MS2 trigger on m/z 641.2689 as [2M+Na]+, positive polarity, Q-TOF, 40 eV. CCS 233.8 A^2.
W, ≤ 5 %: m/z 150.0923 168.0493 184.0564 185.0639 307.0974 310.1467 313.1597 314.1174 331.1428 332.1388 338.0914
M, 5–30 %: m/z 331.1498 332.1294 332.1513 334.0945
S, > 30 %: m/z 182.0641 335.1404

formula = C16H23NO3S
groups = amide, sulfone, benzene ring, piperidine
smiles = Cc1cccc(C(=O)N2CCCC(CS(C)(=O)=O)C2)c1C
